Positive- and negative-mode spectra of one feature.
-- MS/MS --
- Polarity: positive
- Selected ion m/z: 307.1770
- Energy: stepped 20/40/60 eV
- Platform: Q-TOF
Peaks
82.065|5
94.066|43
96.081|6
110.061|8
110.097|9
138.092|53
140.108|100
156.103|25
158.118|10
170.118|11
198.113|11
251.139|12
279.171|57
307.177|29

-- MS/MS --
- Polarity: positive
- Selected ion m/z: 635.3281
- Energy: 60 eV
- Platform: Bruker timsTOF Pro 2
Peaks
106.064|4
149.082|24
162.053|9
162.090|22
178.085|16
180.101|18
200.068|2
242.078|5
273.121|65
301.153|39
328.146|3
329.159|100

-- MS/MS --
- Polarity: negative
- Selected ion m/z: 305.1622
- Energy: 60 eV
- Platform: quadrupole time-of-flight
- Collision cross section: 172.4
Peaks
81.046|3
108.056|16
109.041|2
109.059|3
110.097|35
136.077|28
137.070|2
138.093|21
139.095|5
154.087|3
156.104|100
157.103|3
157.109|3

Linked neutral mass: 306.1697 from 307.1770 as [M+H]+; 306.1694 from 635.3281 as [2M+Na]+; 306.1695 from 305.1622 as [M-H]-
Determine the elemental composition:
C15H22N4O3
Assign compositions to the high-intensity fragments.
from the [M+H]+ precursor, 198.113 C10H16NO3+, 156.103 C8H14NO2+, 140.108 C8H14NO+, 138.092 C8H12NO+, 94.066 C6H8N+
SMILES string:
O=C(O)CCC1CCCCN1C(=O)Cn1cc(C2CC2)nn1
